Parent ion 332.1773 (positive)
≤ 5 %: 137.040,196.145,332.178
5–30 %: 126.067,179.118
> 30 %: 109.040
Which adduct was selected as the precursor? [M+H]+. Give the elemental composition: C18H22FN3O2. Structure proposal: CCC(CC)n1nc(C(=O)NC2COc3cccc(F)c32)cc1C. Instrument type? Bruker timsTOF Pro 2. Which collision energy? stepped 20/40/60 eV. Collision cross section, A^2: 262.1.
